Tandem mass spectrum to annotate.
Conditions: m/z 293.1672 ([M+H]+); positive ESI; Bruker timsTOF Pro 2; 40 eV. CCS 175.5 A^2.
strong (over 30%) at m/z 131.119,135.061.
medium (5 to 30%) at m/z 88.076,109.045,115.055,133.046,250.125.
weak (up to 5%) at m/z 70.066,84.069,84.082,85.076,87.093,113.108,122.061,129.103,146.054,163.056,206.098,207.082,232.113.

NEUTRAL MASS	292.1587
FORMULA	C16H21FN2O2
RDBE	7
GROUPS	amide; alcohol; tertiary amine; benzene ring; piperazine; aryl fluoride
SMILES	C(=O)(CC=Cc1ccc(F)cc1)N1CCN(CCO)CC1
